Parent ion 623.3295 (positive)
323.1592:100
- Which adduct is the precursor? [2M+Na]+
- Provide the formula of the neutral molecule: C15H20N6O
- Interpreted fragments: 323.1592 C15H20N6NaO+
- MS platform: Bruker timsTOF Pro 2
- Collision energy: 40 eV
- Collision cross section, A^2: 265.4
